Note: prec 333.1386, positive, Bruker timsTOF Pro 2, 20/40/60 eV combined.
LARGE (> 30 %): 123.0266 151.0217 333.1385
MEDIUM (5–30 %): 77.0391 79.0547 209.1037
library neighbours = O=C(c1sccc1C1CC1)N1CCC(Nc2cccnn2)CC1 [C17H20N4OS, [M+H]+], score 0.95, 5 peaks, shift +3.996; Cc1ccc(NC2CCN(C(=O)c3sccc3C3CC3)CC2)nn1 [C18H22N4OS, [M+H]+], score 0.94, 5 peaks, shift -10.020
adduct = [M+H]+
formula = C16H20N4O2S
fragments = 209.1037 C9H13N4O2+, 151.0217 C8H7OS+, 123.0266 C7H7S+
smiles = CCc1n[nH]c(C2CN(C(=O)c3sccc3C3CC3)CCO2)n1
